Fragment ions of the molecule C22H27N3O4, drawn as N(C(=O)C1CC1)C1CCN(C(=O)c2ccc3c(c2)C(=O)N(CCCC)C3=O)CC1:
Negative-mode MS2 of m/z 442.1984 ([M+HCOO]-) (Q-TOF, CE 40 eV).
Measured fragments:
mz: [165.1040, 202.0870, 232.0952, 269.1307, 311.1399, 368.1966, 394.1788, 396.1929]
intensity: [34, 60, 12, 24, 57, 100, 12, 68]
CCS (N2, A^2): 220.6
